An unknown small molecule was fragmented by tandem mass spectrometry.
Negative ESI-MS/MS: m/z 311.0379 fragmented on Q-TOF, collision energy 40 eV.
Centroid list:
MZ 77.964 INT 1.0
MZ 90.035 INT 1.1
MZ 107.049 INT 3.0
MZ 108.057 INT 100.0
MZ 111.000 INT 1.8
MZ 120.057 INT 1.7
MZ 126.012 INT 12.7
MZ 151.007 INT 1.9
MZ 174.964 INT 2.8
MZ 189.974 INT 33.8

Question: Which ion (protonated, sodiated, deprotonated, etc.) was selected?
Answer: [M-H]-
Question: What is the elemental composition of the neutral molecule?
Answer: C12H13ClN4O2S
Question: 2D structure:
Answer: O=S(=O)(c1cccc(Cl)c1)N1CCCC1c1nc[nH]n1
